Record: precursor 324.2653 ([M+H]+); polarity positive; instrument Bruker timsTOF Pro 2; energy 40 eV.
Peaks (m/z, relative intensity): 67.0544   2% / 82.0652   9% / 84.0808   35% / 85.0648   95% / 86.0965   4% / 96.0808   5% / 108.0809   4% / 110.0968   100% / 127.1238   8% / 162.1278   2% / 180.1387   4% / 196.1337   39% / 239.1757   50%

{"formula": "C18H33N3O2", "smiles": "C1COC(C(=O)NCC2(N3CCCCC3)CCN(C)CC2)C1C"}
